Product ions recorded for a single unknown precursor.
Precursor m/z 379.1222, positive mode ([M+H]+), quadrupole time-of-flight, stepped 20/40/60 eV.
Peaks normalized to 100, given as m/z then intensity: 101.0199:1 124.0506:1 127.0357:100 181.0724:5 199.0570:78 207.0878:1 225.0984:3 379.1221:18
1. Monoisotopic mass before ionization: 378.1140
2. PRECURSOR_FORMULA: C17H17F2N4O4+
3. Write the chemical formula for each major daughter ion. 199.0570 C10H9F2O2+; 181.0724 C7H9N4O2+; 127.0357 C7H5F2+
4. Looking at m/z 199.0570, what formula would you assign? C10H9F2O2+
5. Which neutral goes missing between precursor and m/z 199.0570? C7H8N4O2
6. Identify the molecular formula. C17H16F2N4O4
7. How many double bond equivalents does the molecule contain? 11
8. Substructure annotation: ester, benzene ring, imidazole, pyrimidine, aryl fluoride
9. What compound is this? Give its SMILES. Cn1c(=O)c2c(ncn2CCOC(=O)Cc2cccc(F)c2F)n(C)c1=O
